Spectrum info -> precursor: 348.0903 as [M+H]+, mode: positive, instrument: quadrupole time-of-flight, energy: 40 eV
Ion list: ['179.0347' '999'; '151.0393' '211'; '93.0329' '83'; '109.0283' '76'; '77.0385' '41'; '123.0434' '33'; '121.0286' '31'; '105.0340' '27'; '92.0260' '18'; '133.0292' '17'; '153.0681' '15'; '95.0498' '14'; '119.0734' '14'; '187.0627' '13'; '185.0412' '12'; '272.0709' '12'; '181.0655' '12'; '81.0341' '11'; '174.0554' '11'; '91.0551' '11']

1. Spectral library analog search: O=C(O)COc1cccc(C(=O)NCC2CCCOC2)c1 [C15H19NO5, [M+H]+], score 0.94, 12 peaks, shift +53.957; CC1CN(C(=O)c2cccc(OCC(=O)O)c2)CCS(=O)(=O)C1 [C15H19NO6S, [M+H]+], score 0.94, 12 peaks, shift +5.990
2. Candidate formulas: C14H19Cl2F4N (-0.1 ppm), C17H17NO5S (+0.8 ppm), C14H18FNO6S (-2.5 ppm); 85 CHNOPSFCl formulas within 10 ppm
3. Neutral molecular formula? C17H17NO5S
4. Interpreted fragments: 179.0347 C9H7O4+, 151.0393 C8H7O3+, 93.0329 C6H5O+
5. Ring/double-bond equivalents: 10
6. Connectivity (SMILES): O=C(O)COc1cccc(C(=O)N2CCOC(c3ccsc3)C2)c1
